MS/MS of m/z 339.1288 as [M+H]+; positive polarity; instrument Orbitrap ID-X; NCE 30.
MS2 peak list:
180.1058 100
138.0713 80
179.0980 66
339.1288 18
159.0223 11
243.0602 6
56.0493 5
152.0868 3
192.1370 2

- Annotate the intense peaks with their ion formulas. 243.0602 C10H12FN2O2S+, 179.0980 C10H12FN2+, 159.0223 C5H7N2O2S+, 138.0713 C8H9FN+, 56.0493 C3H6N+
- Best-fit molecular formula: C15H19FN4O2S
- What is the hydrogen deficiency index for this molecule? 8
- Best-matching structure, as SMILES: Cc1nn(C)cc1S(=O)(=O)N1CCN(c2ccccc2F)CC1
